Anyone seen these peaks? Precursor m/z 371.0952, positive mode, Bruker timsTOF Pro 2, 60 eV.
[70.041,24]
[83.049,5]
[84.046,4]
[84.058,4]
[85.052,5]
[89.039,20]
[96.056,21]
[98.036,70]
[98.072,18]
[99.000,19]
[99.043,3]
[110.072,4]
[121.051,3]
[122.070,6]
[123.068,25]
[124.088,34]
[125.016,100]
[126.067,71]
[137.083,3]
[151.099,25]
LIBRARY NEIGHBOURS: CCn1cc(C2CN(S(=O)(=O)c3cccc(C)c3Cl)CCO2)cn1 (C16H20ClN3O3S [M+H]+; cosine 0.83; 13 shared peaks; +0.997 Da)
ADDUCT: [M+H]+
NEUTRAL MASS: 370.0866
CANDIDATE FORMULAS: C10H22ClF3N4OS2 (+1.0 ppm), C15H21F3O3S2 (-1.3 ppm), C20H16ClFN2O2 (-1.4 ppm), C15H19ClN4O3S (+3.5 ppm), C9H19Cl2F3N6O2 (-5.2 ppm); 146 CHNOPSFCl formulas within 10 ppm
FORMULA: C15H19ClN4O3S
SMILES: CCn1cnnc1C1CN(S(=O)(=O)c2c(C)cccc2Cl)CCO1
